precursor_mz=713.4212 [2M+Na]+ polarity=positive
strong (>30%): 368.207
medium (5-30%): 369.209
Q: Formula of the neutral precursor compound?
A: C18H27N5O2
Q: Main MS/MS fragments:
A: 368.207 C18H27N5NaO2+
Q: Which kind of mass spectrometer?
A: Bruker timsTOF Pro 2
Q: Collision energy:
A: 40 eV
Q: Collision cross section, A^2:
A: 286.1
